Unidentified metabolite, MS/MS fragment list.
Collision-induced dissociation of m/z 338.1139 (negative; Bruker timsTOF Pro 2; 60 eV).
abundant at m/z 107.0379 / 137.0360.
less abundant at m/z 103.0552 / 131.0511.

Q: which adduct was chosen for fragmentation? [M-H]-. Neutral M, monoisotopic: 339.1219. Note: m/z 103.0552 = C8H7-. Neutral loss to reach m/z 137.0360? C12H11NO2. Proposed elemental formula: C18H17N3O4. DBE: 12. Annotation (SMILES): Cc1c(C(=O)NCCNc2ccc([N+](=O)[O-])cc2)oc2ccccc12.
